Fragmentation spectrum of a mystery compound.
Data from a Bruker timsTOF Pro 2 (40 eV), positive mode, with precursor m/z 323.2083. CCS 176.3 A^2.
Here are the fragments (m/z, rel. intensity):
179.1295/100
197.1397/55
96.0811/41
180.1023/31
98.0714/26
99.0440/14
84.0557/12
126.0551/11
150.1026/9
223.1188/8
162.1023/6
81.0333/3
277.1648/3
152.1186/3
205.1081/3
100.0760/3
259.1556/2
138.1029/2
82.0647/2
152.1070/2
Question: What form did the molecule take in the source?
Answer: [M+H]+
Question: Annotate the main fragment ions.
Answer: 197.1397 C9H17N4O+, 180.1023 C10H14NO2+, 179.1295 C9H15N4+, 98.0714 C4H8N3+, 96.0811 C6H10N+
Question: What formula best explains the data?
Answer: C16H26N4O3
Question: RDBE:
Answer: 6
Question: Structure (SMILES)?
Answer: CCOC1CC(C(=O)N2CCCC(O)(Cc3nncn3C)C2)C1
